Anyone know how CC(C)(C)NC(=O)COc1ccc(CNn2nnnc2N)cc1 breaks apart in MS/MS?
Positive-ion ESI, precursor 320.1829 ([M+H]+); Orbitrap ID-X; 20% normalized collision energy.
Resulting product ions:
strong (>30%): 220.133 114.091
medium (5-30%): 164.070
weak (<5%): 208.108 58.029 320.182 233.128
